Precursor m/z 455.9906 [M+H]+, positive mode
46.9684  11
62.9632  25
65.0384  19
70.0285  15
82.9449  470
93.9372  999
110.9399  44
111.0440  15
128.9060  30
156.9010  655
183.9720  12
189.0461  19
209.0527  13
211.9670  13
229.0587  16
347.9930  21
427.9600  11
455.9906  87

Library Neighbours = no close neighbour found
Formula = C16H11Cl3F3N3O3
Precursor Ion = C16H12Cl3F3N3O3+
Class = Pyrazoles
Groups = ester; amide; benzene ring; pyrazole; trifluoromethyl
Smiles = CCOC(=O)c1cnn(-c2ccc(NC(=O)C(Cl)=C(Cl)Cl)cc2)c1C(F)(F)F
Name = Pyr3
Instrument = Orbitrap ID-X, MSn scans merged into one pseudo-MS2
Collision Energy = stepped or merged NCE 20/40/45/60
